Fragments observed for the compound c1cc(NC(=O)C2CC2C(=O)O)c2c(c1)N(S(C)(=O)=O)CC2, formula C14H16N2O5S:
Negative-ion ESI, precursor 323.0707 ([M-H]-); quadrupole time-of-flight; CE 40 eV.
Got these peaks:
Abundant [30-100%]: 199.088 [C12H11N2O-]
Less abundant [5-30%]: 78.987 [CH3O2S-], 131.062 [C8H7N2-], 201.104 [C12H13N2O-]
Low abundance [0-5%]: 130.053, 157.040 [C9H5N2O-], 243.076 [C13H11N2O3-]
